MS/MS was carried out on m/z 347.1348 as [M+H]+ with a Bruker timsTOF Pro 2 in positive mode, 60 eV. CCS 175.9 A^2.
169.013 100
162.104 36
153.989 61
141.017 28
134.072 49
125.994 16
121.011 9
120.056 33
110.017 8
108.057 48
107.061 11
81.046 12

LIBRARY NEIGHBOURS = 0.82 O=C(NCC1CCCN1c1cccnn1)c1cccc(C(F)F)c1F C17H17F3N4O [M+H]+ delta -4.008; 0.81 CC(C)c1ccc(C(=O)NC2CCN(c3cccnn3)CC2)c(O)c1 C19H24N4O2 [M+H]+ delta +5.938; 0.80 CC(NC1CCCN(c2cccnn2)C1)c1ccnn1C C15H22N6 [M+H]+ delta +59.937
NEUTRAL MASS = 346.1264
CANDIDATE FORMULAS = C13H27FO5S2 (-2.5 ppm), C17H19FN4OS (+3.4 ppm), C12H25F2N2O3PS (-4.7 ppm), C21H21ClF2 (-7.1 ppm), C16H27ClN2S2 (-8.4 ppm); 76 CHNOPSFCl formulas within 10 ppm
FORMULA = C17H19FN4OS
PRECURSOR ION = C17H20FN4OS+
FRAGMENTS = 169.013 C8H6FOS+, 141.017 C7H6FS+, 125.994 C6H3FS+
SMILES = c1(C(=O)NC2CCCN(c3cccnn3)C2)c(F)cccc1SC
